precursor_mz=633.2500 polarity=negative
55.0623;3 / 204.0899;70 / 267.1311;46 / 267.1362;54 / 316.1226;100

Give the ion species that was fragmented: [2M-H]-. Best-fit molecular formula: C15H16FN5O2. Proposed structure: Cc1cc(NCC(O)COc2cccc(F)c2)n2ncnc2n1. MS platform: Bruker timsTOF Pro 2. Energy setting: 40 eV. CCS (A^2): 246.3.
